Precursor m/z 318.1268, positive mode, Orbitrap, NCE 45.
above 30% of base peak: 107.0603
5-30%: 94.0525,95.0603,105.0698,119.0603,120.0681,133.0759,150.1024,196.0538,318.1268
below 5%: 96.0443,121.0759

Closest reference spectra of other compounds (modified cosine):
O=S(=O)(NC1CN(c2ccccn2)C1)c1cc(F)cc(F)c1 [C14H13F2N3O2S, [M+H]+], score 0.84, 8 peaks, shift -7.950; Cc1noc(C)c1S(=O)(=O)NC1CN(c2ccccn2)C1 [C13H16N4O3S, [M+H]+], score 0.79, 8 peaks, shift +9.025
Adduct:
[M+H]+
Neutral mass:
317.1198
What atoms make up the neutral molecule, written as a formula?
C16H19N3O2S
SMILES:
c1cccnc1N1CC(NS(=O)(=O)CCc2ccccc2)C1
State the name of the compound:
2-phenyl-N-[1-(pyridin-2-yl)azetidin-3-yl]ethane-1-sulfonamide
